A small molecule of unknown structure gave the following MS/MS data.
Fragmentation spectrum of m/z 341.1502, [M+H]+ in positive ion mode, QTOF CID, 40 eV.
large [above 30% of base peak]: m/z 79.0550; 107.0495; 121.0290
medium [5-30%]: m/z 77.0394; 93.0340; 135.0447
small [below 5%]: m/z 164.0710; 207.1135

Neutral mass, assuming [M+H]+: 341.1502 - 1.0073 = 340.1429 Da.
Of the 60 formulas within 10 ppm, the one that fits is C19H20N2O4 (+1.8 ppm, RDBE 11).
Candidate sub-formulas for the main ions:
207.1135 C11H15N2O2+, loss of C8H6O2
135.0447 C8H7O2+, loss of C11H14N2O2
121.0290 C7H5O2+, loss of C12H16N2O2
107.0495 C7H7O+, loss of C12H14N2O3
93.0340 C6H5O+, loss of C13H16N2O3
79.0550 C6H7+, loss of C13H14N2O4
77.0394 C6H5+, loss of C13H16N2O4; phenyl
Fragment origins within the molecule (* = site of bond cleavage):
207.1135 *N1CCN(C(=O)c2cccc(O)c2)CC1
135.0447 *C(=O)C1CC1c1ccco1
121.0290 *C(=O)c1cccc(O)c1
107.0495 *C1CC1c1ccco1
Match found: C19H20N2O4 / c1ccc(C(=O)N2CCN(C(=O)C3CC3c3ccco3)CC2)cc1O
